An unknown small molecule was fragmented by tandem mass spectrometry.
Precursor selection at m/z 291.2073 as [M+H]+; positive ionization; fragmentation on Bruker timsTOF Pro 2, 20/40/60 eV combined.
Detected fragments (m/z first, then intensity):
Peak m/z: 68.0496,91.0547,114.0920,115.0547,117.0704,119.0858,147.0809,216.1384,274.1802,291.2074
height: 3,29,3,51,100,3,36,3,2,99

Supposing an [M+H]+ ion, M works out to 291.2073 - 1.0073 = 290.2000 Da.
There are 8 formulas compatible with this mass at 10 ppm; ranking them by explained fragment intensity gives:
C17H26N2O2 +2.1 ppm, 100%
C12H27ClN6 +5.0 ppm, 18%
C10H23FN8O +7.4 ppm, 5%
Note: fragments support C17H26N2O2 best. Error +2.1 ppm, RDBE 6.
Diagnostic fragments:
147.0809 C10H11O+, loss of C7H16N2O
117.0704 C9H9+, loss of C8H18N2O2
115.0547 C9H7+, loss of C8H20N2O2
114.0920 C6H12NO+, loss of C11H15NO
91.0547 C7H7+, loss of C10H20N2O2; benzyl/tropylium
Rough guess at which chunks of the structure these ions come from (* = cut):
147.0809 *Cc1cccc2c1CCOC2
Thus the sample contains rac-1-[(3R,4S)-1-[(3,4-dihydro-1H-2-benzopyran-5-yl)methyl]-4-ethoxypyrrolidin-3-yl]methanamine (C17H26N2O2), drawn as CCOC1CN(Cc2cccc3c2CCOC3)CC1CN.
